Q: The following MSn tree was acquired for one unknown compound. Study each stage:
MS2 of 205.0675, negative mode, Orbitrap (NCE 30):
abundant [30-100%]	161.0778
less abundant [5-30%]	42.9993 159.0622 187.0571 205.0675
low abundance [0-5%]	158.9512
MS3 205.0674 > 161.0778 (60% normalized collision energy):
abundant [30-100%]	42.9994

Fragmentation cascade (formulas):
C10H10BO4- -(CO2)-> C9H10BO2-
ADDUCT: [M-H]-
FORMULA: C10H11BO4
SMILES: c12cccc(CCC(=O)O)c1B(O)OC2
